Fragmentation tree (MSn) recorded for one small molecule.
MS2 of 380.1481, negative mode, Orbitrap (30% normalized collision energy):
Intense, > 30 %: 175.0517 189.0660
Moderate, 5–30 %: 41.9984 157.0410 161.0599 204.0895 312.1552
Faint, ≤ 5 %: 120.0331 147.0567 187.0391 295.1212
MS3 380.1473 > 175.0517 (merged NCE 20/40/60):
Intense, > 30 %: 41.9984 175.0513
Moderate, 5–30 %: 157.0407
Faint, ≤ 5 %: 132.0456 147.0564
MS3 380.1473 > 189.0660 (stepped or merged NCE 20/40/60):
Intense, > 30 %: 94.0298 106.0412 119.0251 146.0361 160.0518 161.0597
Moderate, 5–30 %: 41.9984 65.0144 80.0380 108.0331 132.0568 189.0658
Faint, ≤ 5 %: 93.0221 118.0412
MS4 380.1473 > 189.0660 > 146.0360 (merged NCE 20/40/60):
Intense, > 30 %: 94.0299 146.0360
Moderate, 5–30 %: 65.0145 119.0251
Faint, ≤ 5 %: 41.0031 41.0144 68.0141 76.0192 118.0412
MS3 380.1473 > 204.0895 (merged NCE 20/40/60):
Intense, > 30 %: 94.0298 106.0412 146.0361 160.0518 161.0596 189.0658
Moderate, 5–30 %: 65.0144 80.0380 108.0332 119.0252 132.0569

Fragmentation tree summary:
C18H18N7O3- -(C9H11N5O)-> C9H7N2O2-
C18H18N7O3- -(C9H8N2O2)-> C9H10N5O-
Adduct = [M-H]-
Formula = C18H19N7O3
Smiles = COc1ccc(NC(=O)NCc2cccc(C(N)=O)c2)cc1-n1nnnc1C
